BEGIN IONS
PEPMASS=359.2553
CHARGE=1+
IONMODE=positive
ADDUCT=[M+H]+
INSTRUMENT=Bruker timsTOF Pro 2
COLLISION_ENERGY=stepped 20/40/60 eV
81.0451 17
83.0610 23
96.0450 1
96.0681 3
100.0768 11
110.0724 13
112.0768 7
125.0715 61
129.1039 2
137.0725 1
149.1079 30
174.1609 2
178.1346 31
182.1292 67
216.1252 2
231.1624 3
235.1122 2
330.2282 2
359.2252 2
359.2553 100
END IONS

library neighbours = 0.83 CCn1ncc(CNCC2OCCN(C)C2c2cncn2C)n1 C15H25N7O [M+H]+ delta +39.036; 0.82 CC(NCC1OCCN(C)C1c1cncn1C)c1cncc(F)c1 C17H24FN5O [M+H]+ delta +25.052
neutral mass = 358.2481
formula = C19H30N6O
precursor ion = C19H31N6O+
fragments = 182.1292 C9H16N3O+, 178.1346 C10H16N3+, 149.1079 C9H13N2+, 125.0715 C6H9N2O+, 110.0724 C5H8N3+, 100.0768 C5H10NO+, 83.0610 C4H7N2+, 81.0451 C4H5N2+
groups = secondary amine; tertiary amine; morpholine; imidazole; pyrazole
smiles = CN1CCOC(CNCc2ccnn2C2CCCC2)C1c1cncn1C
